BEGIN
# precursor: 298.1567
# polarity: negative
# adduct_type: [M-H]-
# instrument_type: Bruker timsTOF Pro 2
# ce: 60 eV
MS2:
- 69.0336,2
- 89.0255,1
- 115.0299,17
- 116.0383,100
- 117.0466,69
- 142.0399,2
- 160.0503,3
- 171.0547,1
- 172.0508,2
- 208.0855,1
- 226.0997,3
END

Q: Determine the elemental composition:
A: C17H21N3O2
Q: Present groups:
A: amide, benzene ring, piperidine, imidazole
Q: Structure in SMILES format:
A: O=C(c1cccc2[nH]cnc12)N1CCCC(OCC2CC2)C1
